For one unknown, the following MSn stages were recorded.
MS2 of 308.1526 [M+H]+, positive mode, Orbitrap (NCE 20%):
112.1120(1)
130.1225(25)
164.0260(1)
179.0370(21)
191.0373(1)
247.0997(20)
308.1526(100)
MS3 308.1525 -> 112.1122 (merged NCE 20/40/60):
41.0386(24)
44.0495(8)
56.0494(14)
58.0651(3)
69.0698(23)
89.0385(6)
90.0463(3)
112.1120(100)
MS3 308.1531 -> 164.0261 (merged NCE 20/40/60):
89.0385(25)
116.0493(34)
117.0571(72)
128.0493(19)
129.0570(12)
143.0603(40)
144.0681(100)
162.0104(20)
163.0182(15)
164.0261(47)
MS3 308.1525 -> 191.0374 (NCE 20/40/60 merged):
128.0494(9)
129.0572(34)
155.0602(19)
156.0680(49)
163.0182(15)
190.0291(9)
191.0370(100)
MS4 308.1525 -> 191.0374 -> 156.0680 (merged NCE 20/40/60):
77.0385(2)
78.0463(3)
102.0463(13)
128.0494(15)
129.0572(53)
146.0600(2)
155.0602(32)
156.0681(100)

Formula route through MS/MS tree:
C16H23ClN3O+ -(C9H9ClN2O)-> C7H14N+
C16H23ClN3O+ -(C7H16N2O)-> C9H7ClN+
C16H23ClN3O+ -(C6H15NO)-> C10H8ClN2+ -(Cl)-> C10H8N2+
Question: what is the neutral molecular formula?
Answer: C16H22ClN3O
Question: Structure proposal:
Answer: CC(CCCNCCO)Nc1ccnc2cc(Cl)ccc12
Question: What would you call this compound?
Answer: Cletoquine
